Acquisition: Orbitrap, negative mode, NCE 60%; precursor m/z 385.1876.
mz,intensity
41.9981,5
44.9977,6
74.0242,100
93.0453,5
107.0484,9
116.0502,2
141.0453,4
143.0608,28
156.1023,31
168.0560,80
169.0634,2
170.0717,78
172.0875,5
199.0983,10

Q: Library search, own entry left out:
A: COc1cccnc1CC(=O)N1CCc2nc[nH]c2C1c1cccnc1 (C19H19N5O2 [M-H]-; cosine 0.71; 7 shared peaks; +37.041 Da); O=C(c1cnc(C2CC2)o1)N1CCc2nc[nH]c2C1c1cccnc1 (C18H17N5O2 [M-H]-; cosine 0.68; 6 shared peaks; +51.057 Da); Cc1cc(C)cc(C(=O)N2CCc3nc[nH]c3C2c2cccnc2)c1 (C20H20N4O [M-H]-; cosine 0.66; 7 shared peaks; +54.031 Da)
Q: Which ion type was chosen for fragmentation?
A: [M+HCOO]-
Q: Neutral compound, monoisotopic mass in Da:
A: 340.1899
Q: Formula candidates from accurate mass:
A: C16H28ClF3N2 (+0.3 ppm), C9H22F2N10O2 (-0.4 ppm), C19H24N4O2 (-1.6 ppm), C12H21FN10O (+3.0 ppm); 20 CHNOPSFCl formulas within 5 ppm
Q: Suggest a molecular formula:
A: C19H24N4O2
Q: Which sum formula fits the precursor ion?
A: C20H25N4O4-
Q: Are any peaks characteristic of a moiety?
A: 41.9981 = cyanate
Q: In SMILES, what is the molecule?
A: O=C(COC1CCCCC1)N1CCc2[nH]cnc2C1c1cccnc1
